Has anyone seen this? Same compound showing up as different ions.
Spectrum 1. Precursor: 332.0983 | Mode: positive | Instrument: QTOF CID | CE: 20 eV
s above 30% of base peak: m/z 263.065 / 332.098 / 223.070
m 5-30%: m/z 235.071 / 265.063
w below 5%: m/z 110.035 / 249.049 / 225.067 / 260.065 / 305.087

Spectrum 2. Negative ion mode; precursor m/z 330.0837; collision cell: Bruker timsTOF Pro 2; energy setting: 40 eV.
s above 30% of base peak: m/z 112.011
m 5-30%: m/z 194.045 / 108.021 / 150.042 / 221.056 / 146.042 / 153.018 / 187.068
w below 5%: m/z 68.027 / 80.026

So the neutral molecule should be 331.0910 from 332.0983 as [M+H]+, 331.0910 from 330.0837 as [M-H]-.
What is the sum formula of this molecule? C15H14FN5OS. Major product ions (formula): from the [M-H]- precursor, 221.056 C11H10FN2S-, 194.045 C10H9FNS-, 112.011 C4H4N2S-, 108.021 C4H2N3O-, 68.027 C2H2N3-. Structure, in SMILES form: Cc1nc(NC(=O)Cn2cncn2)sc1Cc1cccc(F)c1.
